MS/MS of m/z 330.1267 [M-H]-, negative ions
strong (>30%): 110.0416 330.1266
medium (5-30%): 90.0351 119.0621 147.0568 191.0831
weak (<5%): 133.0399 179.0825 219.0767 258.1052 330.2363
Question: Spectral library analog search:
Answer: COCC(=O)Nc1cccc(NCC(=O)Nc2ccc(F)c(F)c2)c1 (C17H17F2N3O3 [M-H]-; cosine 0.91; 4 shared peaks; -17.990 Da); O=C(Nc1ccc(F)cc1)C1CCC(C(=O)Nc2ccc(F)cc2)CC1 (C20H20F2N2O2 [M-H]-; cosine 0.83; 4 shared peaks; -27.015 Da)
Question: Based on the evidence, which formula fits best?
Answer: C17H18FN3O3
Question: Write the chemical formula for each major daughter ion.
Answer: 219.0767 C11H11N2O3-, 191.0831 C10H11N2O2-, 179.0825 C9H11N2O2-, 147.0568 C8H7N2O-, 110.0416 C6H5FN-, 90.0351 C6H4N-
Question: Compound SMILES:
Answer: COCC(=O)Nc1cccc(NCC(=O)Nc2cccc(F)c2)c1
Question: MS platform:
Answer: Bruker timsTOF Pro 2
Question: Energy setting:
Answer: 20/40/60 eV combined
Question: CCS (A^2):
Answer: 187.8
